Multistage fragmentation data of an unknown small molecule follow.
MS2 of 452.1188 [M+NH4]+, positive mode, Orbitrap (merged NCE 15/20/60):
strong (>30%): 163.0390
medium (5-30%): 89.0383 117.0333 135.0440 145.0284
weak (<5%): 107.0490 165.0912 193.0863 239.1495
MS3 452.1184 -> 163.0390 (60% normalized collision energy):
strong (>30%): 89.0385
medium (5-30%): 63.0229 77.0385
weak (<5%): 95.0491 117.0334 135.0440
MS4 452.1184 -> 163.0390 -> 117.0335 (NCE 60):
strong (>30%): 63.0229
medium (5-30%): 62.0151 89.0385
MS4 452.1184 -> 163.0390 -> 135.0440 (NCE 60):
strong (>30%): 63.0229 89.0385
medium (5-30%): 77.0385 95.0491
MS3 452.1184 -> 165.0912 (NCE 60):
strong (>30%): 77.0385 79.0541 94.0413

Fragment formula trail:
C20H22NO11+ -(C11H15NO8)-> C9H7O3+ -(CH2O2)-> C8H5O+
C20H22NO11+ -(C11H15NO8)-> C9H7O3+ -(CO)-> C8H7O2+
1. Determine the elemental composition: C20H18O11
2. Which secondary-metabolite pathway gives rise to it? Shikimates and Phenylpropanoids; Phenylpropanoids (C6-C3)
3. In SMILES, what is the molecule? O=C(C=Cc1ccc(O)c(O)c1)OC(C(=O)O)C(O)(Cc1ccc(O)c(O)c1)C(=O)O
4. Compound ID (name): Fukinolic acid
